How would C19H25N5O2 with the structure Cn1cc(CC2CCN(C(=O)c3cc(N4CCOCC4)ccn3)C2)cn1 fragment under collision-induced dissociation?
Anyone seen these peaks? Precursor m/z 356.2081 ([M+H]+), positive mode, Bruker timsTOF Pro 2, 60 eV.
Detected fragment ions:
**Major, above 30% of base peak** 163.0870
**Moderate, 5-30%** 92.0500; 119.0610; 135.0919; 80.0497; 137.0713; 133.0764; 107.0604; 106.0653; 91.0294; 93.0449; 78.0342; 135.0559; 95.0606
**Minor, below 5%** 79.0543; 136.0761; 94.0651; 108.0810; 118.0654; 106.0525
Collision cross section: 184.0
